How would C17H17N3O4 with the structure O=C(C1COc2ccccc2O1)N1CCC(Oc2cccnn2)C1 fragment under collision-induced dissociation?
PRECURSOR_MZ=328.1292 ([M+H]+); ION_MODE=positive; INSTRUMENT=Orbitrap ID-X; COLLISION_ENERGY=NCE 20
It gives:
70.0649(1.00) [C4H8N+]|97.0394(0.10) [C4H5N2O+]|124.0755(0.03) [C7H10NO+]|135.0439(0.12) [C8H7O2+]|149.0707(0.12) [C8H9N2O+]|204.1018(0.22) [C12H14NO2+]|232.0968(0.66) [C13H14NO3+]|328.1289(0.14) [C17H18N3O4+]
